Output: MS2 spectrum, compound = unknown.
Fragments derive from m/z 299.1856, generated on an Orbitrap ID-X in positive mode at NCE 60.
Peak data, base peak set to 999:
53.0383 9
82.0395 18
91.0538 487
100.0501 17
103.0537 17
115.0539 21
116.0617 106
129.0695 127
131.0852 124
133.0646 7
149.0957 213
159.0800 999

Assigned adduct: [M+H]+. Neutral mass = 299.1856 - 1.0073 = 298.1783 Da.
Candidates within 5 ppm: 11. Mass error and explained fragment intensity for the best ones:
C10H19FN10 +1.7 ppm, 42%
C17H22N4O -3.5 ppm, 100%
C10H27N4O4P +4.5 ppm, 47%
Taking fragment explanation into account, C17H22N4O ranks highest (-3.5 ppm; RDBE 9).
Explained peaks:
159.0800 C11H11O+, loss of C6H12N4
131.0852 C10H11+, loss of C7H12N4O
129.0695 C10H9+, loss of C7H14N4O
116.0617 C9H8+, loss of C8H15N4O
91.0538 C7H7+, loss of C10H16N4O; benzyl/tropylium
The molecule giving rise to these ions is CC(C)n1cnnc1CNC(=O)c1ccc2c(c1)CCCC2 (C17H22N4O).
